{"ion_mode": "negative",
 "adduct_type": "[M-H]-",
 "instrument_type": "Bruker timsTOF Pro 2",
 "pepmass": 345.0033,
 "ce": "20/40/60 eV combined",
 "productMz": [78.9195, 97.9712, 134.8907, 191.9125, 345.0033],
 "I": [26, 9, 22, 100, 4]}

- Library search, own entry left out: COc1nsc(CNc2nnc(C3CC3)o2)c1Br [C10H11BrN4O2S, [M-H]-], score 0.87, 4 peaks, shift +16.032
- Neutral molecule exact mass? 346.0099
- What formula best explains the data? C11H15BrN4O2S
- Give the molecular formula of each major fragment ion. 191.9125 C4H3BrNOS-, 78.9195 Br-
- What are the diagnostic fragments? 78.9195 = bromide
- What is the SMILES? CCCCc1nnc(NCc2snc(OC)c2Br)o1
